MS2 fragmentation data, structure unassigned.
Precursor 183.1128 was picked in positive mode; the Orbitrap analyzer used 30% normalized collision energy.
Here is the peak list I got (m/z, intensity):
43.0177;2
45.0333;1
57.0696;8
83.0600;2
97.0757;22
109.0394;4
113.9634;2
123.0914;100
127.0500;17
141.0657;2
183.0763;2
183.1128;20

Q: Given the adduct [M+H]+, what is the neutral mass? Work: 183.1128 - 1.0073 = 182.1055 Da.
5 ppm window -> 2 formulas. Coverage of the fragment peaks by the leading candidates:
C9H14N2O2 0.0 ppm, 99%
C4H15ClN6 +4.7 ppm, 5%
m/z 123.0914 unexplained by C4H15ClN6; explained by C9H14N2O2 as C7H11N2+.
C9H14N2O2 is favoured by the fragmentation data (0.0 ppm; RDBE 4).
Formulas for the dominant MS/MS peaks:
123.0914 C7H11N2+, loss of acetic acid (C2H4O2)
97.0757 C5H9N2+, loss of C4H6O2
57.0696 C4H9+, loss of C5H6N2O2; butyl cation
Fragment-to-structure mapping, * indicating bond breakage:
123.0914 *C(C)c1c(C)n[nH]c1C
97.0757 *c1c(C)n[nH]c1C
On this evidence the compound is 3-(3,5-dimethyl-1H-pyrazol-4-yl)butanoic acid (C9H14N2O2), SMILES Cc1n[nH]c(C)c1C(C)CC(=O)O.
